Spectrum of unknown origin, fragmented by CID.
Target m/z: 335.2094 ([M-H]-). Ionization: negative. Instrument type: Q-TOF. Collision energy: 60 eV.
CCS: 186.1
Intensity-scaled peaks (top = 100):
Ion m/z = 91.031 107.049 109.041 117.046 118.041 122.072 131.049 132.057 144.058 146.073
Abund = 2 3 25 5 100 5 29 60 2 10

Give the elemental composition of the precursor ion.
C17H27N4O3-
Which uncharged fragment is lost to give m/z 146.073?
C9H19NO3
Identify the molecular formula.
C17H28N4O3
Annotation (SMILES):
CCOCC(NC(=O)Nc1cccnc1N1CCOCC1)C(C)C
